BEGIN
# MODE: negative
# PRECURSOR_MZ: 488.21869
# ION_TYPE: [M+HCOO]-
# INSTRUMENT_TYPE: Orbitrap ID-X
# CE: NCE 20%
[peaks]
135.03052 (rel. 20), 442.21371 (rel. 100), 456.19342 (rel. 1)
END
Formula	C27H29N3O3
Smiles	O=C1Nc2ccccc2C1C1CCN(C(=O)C2CC(=O)N(c3ccc4c(c3)CCC4)C2)CC1
